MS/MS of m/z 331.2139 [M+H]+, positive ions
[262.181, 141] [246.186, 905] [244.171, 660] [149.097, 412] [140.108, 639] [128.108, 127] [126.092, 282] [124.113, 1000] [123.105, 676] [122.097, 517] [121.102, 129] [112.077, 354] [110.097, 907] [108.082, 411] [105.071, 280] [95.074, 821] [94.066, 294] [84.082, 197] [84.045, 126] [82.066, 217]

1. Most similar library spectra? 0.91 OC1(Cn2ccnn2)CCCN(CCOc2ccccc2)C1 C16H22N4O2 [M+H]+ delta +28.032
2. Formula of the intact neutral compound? C18H26N4O2
3. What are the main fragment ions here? 246.186 C16H24NO+; 244.171 C16H22NO+; 140.108 C8H14NO+; 124.113 C8H14N+; 123.105 C8H13N+; 122.097 C8H12N+; 110.097 C7H12N+; 95.074 C6H9N+
4. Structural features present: alcohol, tertiary amine, benzene ring, piperidine
5. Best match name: 1-[2-(2,5-dimethylphenoxy)ethyl]-3-[(1H-1,2,3-triazol-1-yl)methyl]piperidin-3-ol
6. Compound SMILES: Cc1ccc(C)c(OCCN2CCCC(O)(Cn3ccnn3)C2)c1
7. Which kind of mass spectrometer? Bruker timsTOF Pro 2
8. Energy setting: 40 eV
9. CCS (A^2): 179.5
